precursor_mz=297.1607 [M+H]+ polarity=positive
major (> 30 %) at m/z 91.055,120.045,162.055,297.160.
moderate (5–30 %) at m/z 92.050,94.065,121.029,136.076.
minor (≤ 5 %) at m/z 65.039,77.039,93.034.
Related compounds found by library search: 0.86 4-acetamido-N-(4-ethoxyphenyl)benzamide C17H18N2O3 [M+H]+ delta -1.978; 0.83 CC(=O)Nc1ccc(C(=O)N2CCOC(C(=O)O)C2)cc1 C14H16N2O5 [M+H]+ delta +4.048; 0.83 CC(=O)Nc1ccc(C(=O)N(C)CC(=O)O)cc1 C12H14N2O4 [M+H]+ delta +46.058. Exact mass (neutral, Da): 296.1525. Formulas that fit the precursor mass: C17H25ClO2 (-3.0 ppm), C18H20N2O2 (+3.2 ppm), C10H25ClN6S (-5.3 ppm), C15H24N2O2S (-8.2 ppm), C11H25FN4S2 (+10.0 ppm); 24 CHNOPSFCl formulas within 10 ppm. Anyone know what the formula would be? C18H20N2O2. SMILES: CC(=O)Nc1ccc(C(=O)NCCCc2ccccc2)cc1. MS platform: Bruker timsTOF Pro 2. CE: 20/40/60 eV combined. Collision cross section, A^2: 171.6.
